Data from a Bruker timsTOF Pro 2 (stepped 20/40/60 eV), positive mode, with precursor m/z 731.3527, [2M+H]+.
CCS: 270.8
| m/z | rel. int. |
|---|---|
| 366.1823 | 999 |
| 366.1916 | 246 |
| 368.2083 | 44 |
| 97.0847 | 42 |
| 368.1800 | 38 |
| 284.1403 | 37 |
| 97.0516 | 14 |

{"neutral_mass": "365.1739", "precursor_ion": "C42H47N6O6+", "fragments": "366.1823 C21H24N3O3+, 284.1403 C16H18N3O2+", "formula": "C21H23N3O3", "rdbe": "12", "smiles": "C1(Cn2ccnc2-c2ccccc2)CC(O)C(NC(=O)Cc2ccoc2)C1"}
